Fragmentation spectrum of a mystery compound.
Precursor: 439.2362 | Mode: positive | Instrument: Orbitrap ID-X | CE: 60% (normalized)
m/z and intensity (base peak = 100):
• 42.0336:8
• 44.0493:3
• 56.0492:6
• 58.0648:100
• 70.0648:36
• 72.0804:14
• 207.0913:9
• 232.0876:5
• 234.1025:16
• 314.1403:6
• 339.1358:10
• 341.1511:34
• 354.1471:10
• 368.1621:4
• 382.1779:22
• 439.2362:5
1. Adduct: [M+H]+
2. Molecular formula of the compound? C25H26N8
3. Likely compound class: Organoheterocyclic compounds > Diazinanes > Piperazines
4. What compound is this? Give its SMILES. Cc1nc(-c2cnn(C)c2)nc2c1[nH]c1ncc(-c3ccc(N4CCN(C)CC4)cc3)cc12
